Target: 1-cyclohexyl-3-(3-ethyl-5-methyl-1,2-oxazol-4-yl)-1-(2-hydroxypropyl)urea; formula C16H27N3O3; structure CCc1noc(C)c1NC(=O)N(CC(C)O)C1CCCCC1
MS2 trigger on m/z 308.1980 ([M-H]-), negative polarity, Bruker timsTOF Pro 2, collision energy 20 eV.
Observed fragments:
(70.0305, 288) = C3H4NO-; (98.0254, 289) = C4H4NO2-;
(125.0725, 257) = C6H9N2O-; (138.1281, 126) = C9H16N-;
(141.1021, 23) = C7H13N2O-; (151.0509, 132) = C7H7N2O2-;
(152.0589, 516) = C7H8N2O2-; (154.1233, 35) = C9H16NO-;
(165.1017, 35) = C9H13N2O-; (308.1980, 1000) = C16H26N3O3-
Collision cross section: 179.3
